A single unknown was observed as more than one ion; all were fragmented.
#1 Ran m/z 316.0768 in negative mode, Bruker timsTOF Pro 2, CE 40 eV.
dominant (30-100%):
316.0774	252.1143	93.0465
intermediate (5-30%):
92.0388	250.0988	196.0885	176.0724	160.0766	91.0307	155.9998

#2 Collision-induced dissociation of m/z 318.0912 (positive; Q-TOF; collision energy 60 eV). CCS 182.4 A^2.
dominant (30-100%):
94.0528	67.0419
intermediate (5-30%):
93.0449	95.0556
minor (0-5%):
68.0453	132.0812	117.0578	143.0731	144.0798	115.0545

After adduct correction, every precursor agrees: 317.0841 from 316.0768 as [M-H]-; 317.0839 from 318.0912 as [M+H]+.
Formula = C15H15N3O3S
Fragments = from the [M+H]+ precursor, 94.0528 C5H6N2+, 93.0449 C5H5N2+, 67.0419 C4H5N+
Smiles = O=S(=O)(Nc1cccnc1)c1ccc2c(c1)CCCC(=O)N2
